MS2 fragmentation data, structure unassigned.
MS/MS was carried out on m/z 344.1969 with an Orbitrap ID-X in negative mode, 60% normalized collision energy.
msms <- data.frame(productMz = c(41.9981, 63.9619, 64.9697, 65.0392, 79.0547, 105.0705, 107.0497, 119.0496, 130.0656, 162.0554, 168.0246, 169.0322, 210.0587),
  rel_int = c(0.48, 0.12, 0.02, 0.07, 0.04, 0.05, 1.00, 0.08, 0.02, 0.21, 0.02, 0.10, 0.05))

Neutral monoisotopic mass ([M-H]-): 344.1969 + 1.0073 = 345.2042 Da
Formula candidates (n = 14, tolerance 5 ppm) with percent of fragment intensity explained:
C13H28N7O2P -0.1 ppm, 86%
C14H28ClN7O -0.6 ppm, 85%
C12H24FN9O2 +1.4 ppm, 86%
C19H27N3O3 -3.1 ppm, 86%
C15H23N9O +4.7 ppm, 77%
Coverage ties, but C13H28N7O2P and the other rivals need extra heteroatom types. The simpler C19H27N3O3 is right (-3.1 ppm; RDBE 8).
Key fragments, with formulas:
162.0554 C9H8NO2-, loss of C10H18N2O
119.0496 C8H7O-, loss of C11H19N3O2
107.0497 C7H7O-, loss of C12H19N3O2
65.0392 C5H5-, loss of C14H21N3O3
41.9981 CNO-, loss of C18H26N2O2; cyanate
Hence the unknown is C1CC(C(=O)N2CCCC2)CCN1C(=O)NCCc1cccc(O)c1, corresponding to C19H27N3O3.
